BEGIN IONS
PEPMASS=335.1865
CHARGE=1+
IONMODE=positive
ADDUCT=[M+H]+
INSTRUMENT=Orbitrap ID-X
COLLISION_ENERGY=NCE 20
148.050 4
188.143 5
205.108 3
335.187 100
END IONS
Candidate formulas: C12H23F5N4O (+0.1 ppm), C20H22N4O (-0.4 ppm), C10H20F2N10O (+0.8 ppm), C9H24F2N6O5 (+4.8 ppm); 17 CHNOPSFCl formulas within 5 ppm
Formula: C20H22N4O
Best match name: N-propyl-N-(1,2,3,4-tetrahydronaphthalen-2-yl)-[1,2,4]triazolo[4,3-a]pyridine-6-carboxamide
Annotation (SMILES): CCCN(C(=O)c1ccc2nncn2c1)C1CCc2ccccc2C1
